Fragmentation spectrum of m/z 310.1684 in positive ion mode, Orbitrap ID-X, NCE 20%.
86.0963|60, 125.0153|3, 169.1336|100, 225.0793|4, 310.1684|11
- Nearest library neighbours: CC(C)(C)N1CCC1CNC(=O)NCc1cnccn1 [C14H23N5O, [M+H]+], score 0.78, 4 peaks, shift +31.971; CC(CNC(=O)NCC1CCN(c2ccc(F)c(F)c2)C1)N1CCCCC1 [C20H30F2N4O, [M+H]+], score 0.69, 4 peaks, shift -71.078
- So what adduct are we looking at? [M+H]+
- What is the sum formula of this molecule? C16H24ClN3O
- Identify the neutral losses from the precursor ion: C5H11N (piperidine) to 225.0793
- Ring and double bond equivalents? 6
- Annotated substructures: amide; primary amine; secondary amine; benzene ring; piperidine; aryl chloride
- Inferred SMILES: NC(CCNCc1ccc(Cl)cc1)C(=O)N1CCCCC1
